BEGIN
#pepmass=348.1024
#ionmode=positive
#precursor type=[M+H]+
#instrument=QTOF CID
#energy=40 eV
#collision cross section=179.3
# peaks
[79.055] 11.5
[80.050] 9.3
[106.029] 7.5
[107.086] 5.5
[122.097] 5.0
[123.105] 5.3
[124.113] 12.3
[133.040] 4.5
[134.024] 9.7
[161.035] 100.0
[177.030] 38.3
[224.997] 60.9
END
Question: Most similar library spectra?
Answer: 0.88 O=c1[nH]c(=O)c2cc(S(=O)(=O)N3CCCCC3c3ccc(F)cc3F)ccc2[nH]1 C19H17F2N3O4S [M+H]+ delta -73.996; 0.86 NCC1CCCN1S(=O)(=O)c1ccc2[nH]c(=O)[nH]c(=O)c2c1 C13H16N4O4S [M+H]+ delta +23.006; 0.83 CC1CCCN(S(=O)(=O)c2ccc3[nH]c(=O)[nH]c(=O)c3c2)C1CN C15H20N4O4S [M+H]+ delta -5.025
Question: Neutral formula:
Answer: C16H17N3O4S
Question: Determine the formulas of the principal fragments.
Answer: 224.997 C8H5N2O4S+; 161.035 C8H5N2O2+; 133.040 C7H5N2O+; 124.113 C8H14N+; 123.105 C8H13N+; 122.097 C8H12N+; 107.086 C8H11+; 79.055 C6H7+
Question: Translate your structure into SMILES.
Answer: C12CCC(C1)C1C2CN1S(=O)(=O)c1ccc2[nH]c(=O)[nH]c(=O)c2c1
